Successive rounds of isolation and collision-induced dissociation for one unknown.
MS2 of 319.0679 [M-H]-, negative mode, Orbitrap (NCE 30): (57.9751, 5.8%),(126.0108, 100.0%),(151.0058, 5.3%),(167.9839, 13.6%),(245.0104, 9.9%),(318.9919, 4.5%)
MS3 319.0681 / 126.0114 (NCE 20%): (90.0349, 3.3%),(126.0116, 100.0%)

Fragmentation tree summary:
C16H16ClN2OS-, minus C10H11NOS gives C6H5ClN-
1. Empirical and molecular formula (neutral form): C16H17ClN2OS
2. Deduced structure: COc1ccc(CCNC(=S)Nc2cccc(Cl)c2)cc1
